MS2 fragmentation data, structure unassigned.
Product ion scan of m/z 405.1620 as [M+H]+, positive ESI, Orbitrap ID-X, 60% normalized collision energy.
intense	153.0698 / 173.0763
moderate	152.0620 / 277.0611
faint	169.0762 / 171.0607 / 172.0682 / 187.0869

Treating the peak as [M+H]+ leaves a neutral of 405.1620 - 1.0073 = 404.1547 Da.
Of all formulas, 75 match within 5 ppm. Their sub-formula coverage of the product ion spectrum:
C17H21FN8OS +1.0 ppm, 100%
C15H23F2N6O3P +2.5 ppm, 100%
C24H21FN2O3 +2.7 ppm, 100%
Parsimony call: C24H21FN2O3 (+2.7 ppm, RDBE 15) beats C17H21FN8OS, which covers the fragments equally but needs more heteroatom kinds.
Here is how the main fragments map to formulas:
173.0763 C12H10F+, loss of C12H12N2O3
171.0607 C12H8F+, loss of C12H14N2O3
169.0762 C11H9N2+, loss of C13H13FO3
153.0698 C12H9+, loss of C12H13FN2O3
152.0620 C12H8+, loss of C12H14FN2O3
Substructures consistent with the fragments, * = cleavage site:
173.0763 *C(C)c1ccc(F)c2ccccc12
171.0607 *C(C)c1ccc(F)c2ccccc12
153.0698 *c1ccc(C(*)C)c2ccccc12
152.0620 *c1ccc(C(*)C)c2ccccc12
Compound: ONO-AE3-208. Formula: C24H21FN2O3. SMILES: CC(C(=O)Nc1cc(C#N)ccc1CCCC(=O)O)c1ccc(F)c2ccccc12.
